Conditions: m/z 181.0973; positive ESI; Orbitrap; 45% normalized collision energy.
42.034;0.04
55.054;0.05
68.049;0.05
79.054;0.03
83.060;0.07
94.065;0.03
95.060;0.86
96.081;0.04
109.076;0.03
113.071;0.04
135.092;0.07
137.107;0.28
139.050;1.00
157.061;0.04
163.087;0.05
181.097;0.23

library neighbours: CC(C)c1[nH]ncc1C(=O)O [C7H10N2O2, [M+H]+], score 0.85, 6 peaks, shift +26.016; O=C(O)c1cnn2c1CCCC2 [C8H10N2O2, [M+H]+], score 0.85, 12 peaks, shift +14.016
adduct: [M+H]+
candidate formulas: C9H12N2O2 (+0.8 ppm)
formula: C9H12N2O2
fragments: 139.050 C6H7N2O2+, 137.107 C8H13N2+, 135.092 C8H11N2+, 95.060 C5H7N2+, 83.060 C4H7N2+
smiles: C(=O)(O)c1c2c(nn1C)CCCC2
